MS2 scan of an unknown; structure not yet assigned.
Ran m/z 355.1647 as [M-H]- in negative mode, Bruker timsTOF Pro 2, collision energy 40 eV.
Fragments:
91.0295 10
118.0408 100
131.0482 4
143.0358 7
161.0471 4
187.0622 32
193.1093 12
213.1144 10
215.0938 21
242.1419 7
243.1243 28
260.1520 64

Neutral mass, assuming [M-H]-: 355.1647 + 1.0073 = 356.1720 Da.
Elemental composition C16H20N8O2 (+3.0 ppm, RDBE 11), picked from 60 formulas within 10 ppm.
Working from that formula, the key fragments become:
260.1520 C13H18N5O-, loss of C3HN3O
243.1243 C13H15N4O-, loss of C3H4N4O
242.1419 C13H16N5-, loss of C3H3N3O2
215.0938 C11H11N4O-, loss of C5H8N4O
213.1144 C12H13N4-, loss of C4H6N4O2
193.1093 C9H13N4O-, loss of C7H6N4O
187.0622 C9H7N4O-, loss of C7H12N4O
143.0358 C7H3N4-, loss of C9H16N4O2
118.0408 C6H4N3-, loss of C10H15N5O2
Which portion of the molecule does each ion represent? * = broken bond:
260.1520 *NCC(NC(=O)c1cnc2cccnn12)C(C)(C)C
243.1243 *CC(NC(=O)c1cnc2cccnn12)C(C)(C)C
193.1093 *C(CNC(=O)c1c[nH]nn1)C(C)(C)C
187.0622 *CC(*)NC(=O)c1cnc2cccnn12
The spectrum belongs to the C16H20N8O2 compound CC(C)(C)C(CNC(=O)c1c[nH]nn1)NC(=O)c1cnc2cccnn12.
